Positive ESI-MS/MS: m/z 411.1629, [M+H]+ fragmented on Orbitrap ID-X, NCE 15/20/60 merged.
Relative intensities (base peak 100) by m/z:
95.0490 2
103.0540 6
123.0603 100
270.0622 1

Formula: C22H20F2N4O2
Class: Diazines / Pyrimidines and pyrimidine derivatives
Groups: amide, benzene ring, pyrimidine, aryl fluoride
Smiles: c1(F)ccc(CNC(=O)c2cc(C(=O)NCc3ccc(F)c(C)c3)ncn2)cc1C
